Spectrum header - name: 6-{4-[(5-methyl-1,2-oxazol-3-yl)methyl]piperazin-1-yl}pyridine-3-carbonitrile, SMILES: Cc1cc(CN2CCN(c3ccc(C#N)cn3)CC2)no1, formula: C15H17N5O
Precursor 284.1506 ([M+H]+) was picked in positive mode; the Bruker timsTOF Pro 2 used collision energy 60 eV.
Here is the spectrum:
76.019:72 82.066:25 103.030:999 105.046:32 119.061:123 120.056:116 121.041:75 129.046:28 130.041:59 132.056:45 143.062:22 144.057:139 146.072:253 155.062:24 156.058:72 157.064:130 158.072:40 170.072:30 171.068:32 172.088:350
